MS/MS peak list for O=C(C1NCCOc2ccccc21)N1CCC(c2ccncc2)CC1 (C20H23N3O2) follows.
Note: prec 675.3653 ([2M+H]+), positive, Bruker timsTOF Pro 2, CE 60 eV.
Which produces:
HIGH	148.0772 [C9H10NO+]
MID	163.1238 [C10H15N2+] 176.0691 [C10H10NO2+]
LOW	189.0639 [C10H9N2O2+]
Collision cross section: 260.2
